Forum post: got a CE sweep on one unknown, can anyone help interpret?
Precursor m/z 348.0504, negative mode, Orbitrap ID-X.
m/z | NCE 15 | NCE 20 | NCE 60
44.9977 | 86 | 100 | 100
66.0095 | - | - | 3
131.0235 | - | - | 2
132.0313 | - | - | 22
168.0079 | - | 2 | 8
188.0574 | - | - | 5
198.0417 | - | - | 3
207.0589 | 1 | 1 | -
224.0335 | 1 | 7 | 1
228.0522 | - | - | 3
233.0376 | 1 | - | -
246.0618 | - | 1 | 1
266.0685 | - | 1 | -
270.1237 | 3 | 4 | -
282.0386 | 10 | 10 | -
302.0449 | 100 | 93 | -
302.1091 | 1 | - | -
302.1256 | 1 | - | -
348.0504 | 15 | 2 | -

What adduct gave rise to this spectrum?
[M+HCOO]-
Identify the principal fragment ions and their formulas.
302.0449 C10H10ClFN5O3-, 132.0313 C5H2N5-
Which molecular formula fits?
C10H11ClFN5O3
Classification:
Nucleosides, nucleotides, and analogues > Purine nucleosides > Purine 2-deoxyribonucleosides
Please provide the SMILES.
Nc1nc(Cl)nc2c1ncn2C1OC(CO)C(O)C1F
Proper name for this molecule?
Clofarabine
